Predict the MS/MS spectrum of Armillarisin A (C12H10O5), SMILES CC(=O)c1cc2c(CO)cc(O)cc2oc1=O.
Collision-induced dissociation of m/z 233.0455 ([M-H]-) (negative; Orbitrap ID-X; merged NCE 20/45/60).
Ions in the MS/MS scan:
83.013 / 39
89.039 / 34
119.050 / 32 <C8H7O->
121.029 / 26
133.029 / 152 <C8H5O2->
135.045 / 49 <C8H7O2->
147.045 / 39 <C9H7O2->
159.044 / 45 <C10H7O2->
161.024 / 90 <C9H5O3->
162.032 / 36 <C9H6O3->
163.039 / 37 <C9H7O3->
175.039 / 33 <C10H7O3->
191.034 / 34 <C10H7O4->
203.034 / 132 <C11H7O4->
233.045 / 999 <C12H9O5->
